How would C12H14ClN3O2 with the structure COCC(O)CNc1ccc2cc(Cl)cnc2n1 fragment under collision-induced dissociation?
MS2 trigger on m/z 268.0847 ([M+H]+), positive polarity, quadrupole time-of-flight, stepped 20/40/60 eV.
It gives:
above 30% of base peak: 163.0062 [C8H4ClN2+] 192.0328 [C9H7ClN3+] 218.0483 [C11H9ClN3+] 236.0589 [C11H11ClN3O+] 268.0852 [C12H15ClN3O2+]
5-30%: 100.0186 135.9952 165.0199 [C8H6ClN2+] 180.0327 [C8H7ClN3+] 203.0251 204.0323 [C10H7ClN3+] 250.0744 [C12H13ClN3O+]
below 5%: 178.0257 182.0716 [C11H8N3+] 191.0376 [C10H8ClN2+] 217.0403 [C11H8ClN3+]
